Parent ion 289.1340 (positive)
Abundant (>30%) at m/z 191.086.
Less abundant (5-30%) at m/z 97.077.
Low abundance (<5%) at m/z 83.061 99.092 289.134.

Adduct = [M+H]+
Neutral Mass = 288.1256
Formula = C11H20N4O3S
Smiles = CCc1nc(CN2CCN(S(=O)(=O)CC)CC2)no1
Instrument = Bruker timsTOF Pro 2
Collision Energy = 20/40/60 eV combined
